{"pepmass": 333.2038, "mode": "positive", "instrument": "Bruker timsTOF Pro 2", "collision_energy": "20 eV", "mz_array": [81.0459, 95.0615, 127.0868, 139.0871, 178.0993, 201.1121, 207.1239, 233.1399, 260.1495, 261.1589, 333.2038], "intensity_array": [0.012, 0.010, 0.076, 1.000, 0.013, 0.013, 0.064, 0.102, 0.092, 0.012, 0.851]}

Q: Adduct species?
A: [M+H]+
Q: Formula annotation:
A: C16H24N6O2
Q: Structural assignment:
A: COCCn1cc(CNC2CC(=O)N(C)C2c2ccnn2C)cn1
